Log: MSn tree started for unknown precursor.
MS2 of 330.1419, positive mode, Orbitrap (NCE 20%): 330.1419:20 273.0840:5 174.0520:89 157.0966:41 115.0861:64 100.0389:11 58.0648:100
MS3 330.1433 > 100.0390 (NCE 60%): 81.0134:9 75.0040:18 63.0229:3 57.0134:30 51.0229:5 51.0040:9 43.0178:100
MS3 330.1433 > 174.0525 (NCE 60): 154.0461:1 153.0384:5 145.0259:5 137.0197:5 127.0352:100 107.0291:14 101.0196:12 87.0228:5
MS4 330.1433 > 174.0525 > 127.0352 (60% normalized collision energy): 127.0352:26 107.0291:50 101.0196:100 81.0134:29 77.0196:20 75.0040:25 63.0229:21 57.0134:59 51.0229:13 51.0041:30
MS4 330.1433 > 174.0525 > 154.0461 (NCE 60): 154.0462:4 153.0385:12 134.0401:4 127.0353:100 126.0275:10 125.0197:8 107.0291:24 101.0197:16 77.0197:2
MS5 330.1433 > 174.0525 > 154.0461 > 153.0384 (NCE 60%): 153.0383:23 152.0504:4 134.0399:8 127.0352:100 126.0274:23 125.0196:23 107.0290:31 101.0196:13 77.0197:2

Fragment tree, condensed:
C15H19F3N3O2+ -(C11H13F3N2)-> C4H6NO2+
C15H19F3N3O2+ -(C7H12N2O2)-> C8H7F3N+ -(CH2FN)-> C7H5F2+
C15H19F3N3O2+ -(C7H12N2O2)-> C8H7F3N+ -(FH)-> C8H6F2N+ -(H)-> C8H5F2N+
Question: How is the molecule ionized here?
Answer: [M+H]+
Question: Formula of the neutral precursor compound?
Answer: C15H18F3N3O2
Question: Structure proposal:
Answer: NC(CC(=O)NCC(=O)NC1CC1)Cc1cc(F)c(F)cc1F
